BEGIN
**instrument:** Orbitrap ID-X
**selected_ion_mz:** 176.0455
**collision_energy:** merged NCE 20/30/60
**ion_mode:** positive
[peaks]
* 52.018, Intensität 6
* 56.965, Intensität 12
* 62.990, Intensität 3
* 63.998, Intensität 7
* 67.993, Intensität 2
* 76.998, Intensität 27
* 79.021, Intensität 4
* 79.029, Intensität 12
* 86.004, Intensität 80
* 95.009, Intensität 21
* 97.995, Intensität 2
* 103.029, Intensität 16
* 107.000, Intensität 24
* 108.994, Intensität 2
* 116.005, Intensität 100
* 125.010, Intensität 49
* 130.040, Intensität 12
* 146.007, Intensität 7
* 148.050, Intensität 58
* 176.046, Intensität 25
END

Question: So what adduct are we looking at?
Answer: [M+H]+
Question: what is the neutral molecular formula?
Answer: C8H5N3O2
Question: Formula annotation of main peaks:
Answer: 148.050 C7H6N3O+, 130.040 C7H4N3+
Question: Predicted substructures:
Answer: carboxylic acid, pyridine
Question: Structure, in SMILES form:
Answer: O=C(O)c1ccc2nccnc2n1
